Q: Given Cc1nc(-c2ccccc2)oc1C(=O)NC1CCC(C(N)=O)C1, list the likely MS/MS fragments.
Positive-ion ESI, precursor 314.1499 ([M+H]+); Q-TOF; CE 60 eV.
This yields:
peak_list = [(130.0658, 100), (104.0499, 82), (91.0551, 29), (160.0766, 21), (77.0390, 11), (105.0340, 9), (105.0708, 6), (89.0393, 4)]
Ion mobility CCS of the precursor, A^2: 174.9
